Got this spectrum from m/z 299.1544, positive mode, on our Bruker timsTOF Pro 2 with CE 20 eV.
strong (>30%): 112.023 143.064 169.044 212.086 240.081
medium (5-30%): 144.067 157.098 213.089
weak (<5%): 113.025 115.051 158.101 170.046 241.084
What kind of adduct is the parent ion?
[M+H]+
neutral_monoisotopic_mass:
298.1463
What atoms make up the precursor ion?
C13H23N4O2S+
Fragment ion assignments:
240.081 C10H14N3O2S+, 212.086 C9H14N3OS+, 169.044 C7H9N2OS+, 143.064 C6H11N2S+, 112.023 C5H6NS+
Formula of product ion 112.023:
C5H6NS+
Anyone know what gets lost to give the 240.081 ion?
C3H9N
Chemical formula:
C13H22N4O2S
Anyone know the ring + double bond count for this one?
5
Detected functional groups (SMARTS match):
amide; urea; thiazole
Candidate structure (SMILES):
CCCNC(=O)C(C)NC(=O)N(C)Cc1csc(C)n1
